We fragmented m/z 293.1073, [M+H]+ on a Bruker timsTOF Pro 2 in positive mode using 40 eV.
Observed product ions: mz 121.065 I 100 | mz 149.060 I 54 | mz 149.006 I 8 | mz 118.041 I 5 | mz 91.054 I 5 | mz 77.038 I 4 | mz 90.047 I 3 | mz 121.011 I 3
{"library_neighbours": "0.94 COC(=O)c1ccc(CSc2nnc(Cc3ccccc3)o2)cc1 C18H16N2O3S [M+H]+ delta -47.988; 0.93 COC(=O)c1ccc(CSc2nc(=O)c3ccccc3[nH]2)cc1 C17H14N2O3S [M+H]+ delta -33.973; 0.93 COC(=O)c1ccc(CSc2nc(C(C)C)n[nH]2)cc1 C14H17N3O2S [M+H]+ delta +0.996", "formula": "C13H16N4O2S", "fragments": "149.060 C9H9O2+; 149.006 C8H5OS+; 121.065 C8H9O+; 91.054 C7H7+; 77.038 C6H5+", "diagnostic_ions": "91.054 = benzyl/tropylium, 77.038 = phenyl", "groups": "ester; methoxy; thioether; benzene ring", "smiles": "c1cc(C(=O)OC)ccc1CSc1nnnn1C(C)C", "name": "methyl 4-({[1-(propan-2-yl)-1H-1,2,3,4-tetrazol-5-yl]sulfanyl}methyl)benzoate"}
